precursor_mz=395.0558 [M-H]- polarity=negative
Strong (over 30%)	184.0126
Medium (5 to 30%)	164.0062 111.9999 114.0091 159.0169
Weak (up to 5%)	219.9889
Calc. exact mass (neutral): 396.0635
Proposed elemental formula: C14H16ClF3N4O2S
Name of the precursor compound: N-{[8-chloro-6-(trifluoromethyl)-[1,2,4]triazolo[4,3-a]pyridin-3-yl]methyl}-2-cyclobutylethane-1-sulfonamide
Structure, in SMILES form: O=S(=O)(CCC1CCC1)NCc1nnc2c(Cl)cc(C(F)(F)F)cn12
Instrument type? Bruker timsTOF Pro 2
Energy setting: 40 eV
Collision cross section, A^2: 184.8
